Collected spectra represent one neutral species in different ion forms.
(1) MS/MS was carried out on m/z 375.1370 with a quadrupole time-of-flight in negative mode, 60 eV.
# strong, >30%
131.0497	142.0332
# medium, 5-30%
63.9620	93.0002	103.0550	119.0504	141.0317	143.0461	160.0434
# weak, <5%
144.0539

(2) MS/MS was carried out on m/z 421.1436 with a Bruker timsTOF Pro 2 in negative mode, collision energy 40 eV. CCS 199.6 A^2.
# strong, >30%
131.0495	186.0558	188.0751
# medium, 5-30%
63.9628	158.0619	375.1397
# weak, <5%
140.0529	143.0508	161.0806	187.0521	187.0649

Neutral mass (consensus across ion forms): 376.1443 from 375.1370 as [M-H]-, 376.1454 from 421.1436 as [M+HCOO]-
Based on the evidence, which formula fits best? C19H24N2O4S. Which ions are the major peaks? from the [M-H]- precursor, 142.0332 C6H8NOS-; 131.0497 C9H7O-; 103.0550 C8H7-; 93.0002 C2H5O2S-; 63.9620 O2S-. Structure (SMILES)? Cc1c(CNC(=O)N2CCCC3(CCS(=O)(=O)C3)C2)oc2ccccc12.
